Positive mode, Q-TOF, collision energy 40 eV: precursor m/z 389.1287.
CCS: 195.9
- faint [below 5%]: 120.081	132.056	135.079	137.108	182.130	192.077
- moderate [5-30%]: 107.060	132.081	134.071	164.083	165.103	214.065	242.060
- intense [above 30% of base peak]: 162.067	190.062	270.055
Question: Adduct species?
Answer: [M+H]+
Question: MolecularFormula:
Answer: C18H20N4O4S
Question: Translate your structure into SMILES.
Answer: CS(=O)(=O)N1CCc2c(ncn(CC(=O)N3CCc4ccccc43)c2=O)C1
